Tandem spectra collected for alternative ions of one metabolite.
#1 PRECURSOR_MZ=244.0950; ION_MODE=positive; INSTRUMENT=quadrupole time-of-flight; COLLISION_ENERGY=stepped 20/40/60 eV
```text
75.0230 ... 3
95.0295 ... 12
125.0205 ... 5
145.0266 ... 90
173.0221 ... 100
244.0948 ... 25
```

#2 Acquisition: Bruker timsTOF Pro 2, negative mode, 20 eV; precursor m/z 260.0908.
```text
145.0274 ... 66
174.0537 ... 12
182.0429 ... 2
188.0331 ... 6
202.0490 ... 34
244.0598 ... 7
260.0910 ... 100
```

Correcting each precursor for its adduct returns 261.0983 from 244.0950 as [M+H-H2O]+, 261.0981 from 260.0908 as [M-H]-.
- Top-ranked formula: C12H14F3NO2
- Fragment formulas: from the [M+H-H2O]+ precursor, 173.0221 C8H4F3O+; 145.0266 C7H4F3+
- SMILES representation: CC(C)(O)CNC(=O)c1ccc(C(F)(F)F)cc1
